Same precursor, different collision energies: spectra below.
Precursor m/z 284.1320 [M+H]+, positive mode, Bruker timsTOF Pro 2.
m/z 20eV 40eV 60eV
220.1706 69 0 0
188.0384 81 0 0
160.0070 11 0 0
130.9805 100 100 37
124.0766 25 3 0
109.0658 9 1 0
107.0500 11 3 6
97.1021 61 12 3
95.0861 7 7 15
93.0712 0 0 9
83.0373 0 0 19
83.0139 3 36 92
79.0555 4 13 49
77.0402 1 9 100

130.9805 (C4H3O3S+) rules the low-energy spectrum, and 77.0402 (C6H5+) rules the high-energy one.
formula	C14H21NO3S
smiles	C=CCN(CC1CCCCC1)S(=O)(=O)c1ccco1
